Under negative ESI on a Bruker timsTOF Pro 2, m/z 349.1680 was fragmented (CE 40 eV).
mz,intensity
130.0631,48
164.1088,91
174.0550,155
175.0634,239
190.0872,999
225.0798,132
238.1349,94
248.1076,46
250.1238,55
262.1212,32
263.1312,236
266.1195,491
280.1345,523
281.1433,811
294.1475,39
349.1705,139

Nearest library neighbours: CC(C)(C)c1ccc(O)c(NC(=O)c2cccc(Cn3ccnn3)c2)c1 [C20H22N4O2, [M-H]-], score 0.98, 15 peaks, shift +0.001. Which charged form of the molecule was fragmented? [M-H-H2O]-. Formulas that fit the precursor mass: C12H26ClFN8O2 (+1.9 ppm), C19H29ClN2O3 (-2.3 ppm), C19H32Cl2F2 (+2.5 ppm), C20H27ClF2N2 (+7.5 ppm); 56 CHNOPSFCl formulas within 10 ppm. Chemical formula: C19H29ClN2O3. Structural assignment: CCOc1ccc(Cl)cc1CCNC(=O)N1CCCC(C)(OC)CC1.
